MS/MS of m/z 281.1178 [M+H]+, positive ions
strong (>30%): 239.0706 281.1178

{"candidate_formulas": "C13H19F3OS (-1.2 ppm), C18H16O3 (+2.1 ppm), C6H16F4N6S (+4.3 ppm), C10H20N2O5S (+4.4 ppm), C8H17FN6O2S (-4.5 ppm); 14 CHNOPSFCl formulas within 5 ppm", "formula": "C18H16O3", "precursor_ion": "C18H17O3+", "name": "ipriflavone", "smiles": "O(c1ccc2c(=O)c(-c3ccccc3)coc2c1)C(C)C", "instrument": "Orbitrap ID-X", "collision_energy": "20% (normalized)"}
